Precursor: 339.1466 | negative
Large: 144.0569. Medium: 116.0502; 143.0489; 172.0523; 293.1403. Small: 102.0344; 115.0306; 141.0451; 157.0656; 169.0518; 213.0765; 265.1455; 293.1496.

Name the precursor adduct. [M-H]-
What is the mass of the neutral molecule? 340.1535
Top-ranked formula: C18H20N4O3
Assign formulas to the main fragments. 293.1403 C17H17N4O-; 265.1455 C16H17N4-; 172.0523 C9H6N3O-; 144.0569 C8H6N3-
Determine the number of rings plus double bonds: 11
What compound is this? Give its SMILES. O=C(O)C1CC2CCCCC2N1C(=O)c1ccc(-c2ncn[nH]2)cc1
Instrument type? Bruker timsTOF Pro 2
CE: 60 eV
Collision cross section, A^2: 186.1
